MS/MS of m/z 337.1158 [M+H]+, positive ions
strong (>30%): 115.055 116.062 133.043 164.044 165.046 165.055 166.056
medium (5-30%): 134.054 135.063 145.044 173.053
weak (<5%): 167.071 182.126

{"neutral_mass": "336.1086", "candidate_formulas": "C17H15F3N2O2 (-0.1 ppm), C11H17FN4O7 (+1.2 ppm), C22H18ClF (+1.2 ppm), C15H20F3O3P (-5.0 ppm), C17H18F2N2OS (-6.7 ppm); 80 CHNOPSFCl formulas within 10 ppm", "formula": "C17H15F3N2O2", "fragments": "145.044 C10H6F+; 116.062 C9H8+", "smiles": "O=C(NC1(C(F)(F)F)CCc2ccccc21)c1cc(C2CC2)no1", "instrument": "Bruker timsTOF Pro 2", "collision_energy": "60 eV", "ccs": "256.5"}
